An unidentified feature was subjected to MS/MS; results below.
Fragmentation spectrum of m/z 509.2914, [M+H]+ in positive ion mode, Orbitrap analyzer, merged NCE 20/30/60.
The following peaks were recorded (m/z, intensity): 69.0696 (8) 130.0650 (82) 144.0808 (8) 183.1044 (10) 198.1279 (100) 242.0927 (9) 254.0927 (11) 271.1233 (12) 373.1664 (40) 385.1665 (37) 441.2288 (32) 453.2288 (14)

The [M+H]+ assignment implies a neutral mass of 509.2914 - 1.0073 = 508.2841 Da.
Filtering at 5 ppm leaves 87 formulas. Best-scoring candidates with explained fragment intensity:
C23H38FN8O2P +0.4 ppm, 100%
C32H36N4O2 +0.6 ppm, 100%
C25H36N10S -0.8 ppm, 100%
Although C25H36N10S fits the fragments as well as C32H36N4O2 does, the formula is C32H36N4O2 (+0.6 ppm, RDBE 17).
Consistent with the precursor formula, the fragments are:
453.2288 C28H29N4O2+, loss of C4H8
441.2288 C27H29N4O2+, loss of C5H8
373.1664 C22H21N4O2+, loss of C10H16
254.0927 C14H12N3O2+, loss of C18H25N
198.1279 C14H16N+, loss of C18H21N3O2
183.1044 C13H13N+, loss of C19H24N3O2
130.0650 C9H8N+, loss of C23H29N3O2
Compound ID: Amauromine; molecular formula C32H36N4O2; SMILES C=CC(C)(C)C12CC3C(=O)N4C(CC5(C(C)(C)C=C)c6ccccc6NC45)C(=O)N3C1Nc1ccccc12
What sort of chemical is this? Indoles and derivatives / Pyrroloindoles
